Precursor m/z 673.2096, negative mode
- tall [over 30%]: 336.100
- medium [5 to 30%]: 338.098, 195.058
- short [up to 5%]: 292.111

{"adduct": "[2M-H]-", "formula": "C17H20ClNO4", "fragments": "336.100 C17H19ClNO4-, 195.058 C11H12ClO-", "smiles": "O=C(O)C1CC1C(=O)NCC1(c2cccc(Cl)c2)CCOCC1", "instrument": "Bruker timsTOF Pro 2", "collision_energy": "40 eV", "ccs": "247.1"}
